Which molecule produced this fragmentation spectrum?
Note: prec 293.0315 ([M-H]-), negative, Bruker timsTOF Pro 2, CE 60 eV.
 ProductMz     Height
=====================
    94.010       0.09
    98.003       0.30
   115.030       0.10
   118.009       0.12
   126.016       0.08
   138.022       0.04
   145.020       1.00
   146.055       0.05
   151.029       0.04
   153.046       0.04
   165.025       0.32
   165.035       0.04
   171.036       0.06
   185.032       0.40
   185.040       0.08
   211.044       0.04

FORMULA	C11H10ClF3N2O2
SMILES	O=C(O)C1CCCN1c1ncc(C(F)(F)F)cc1Cl
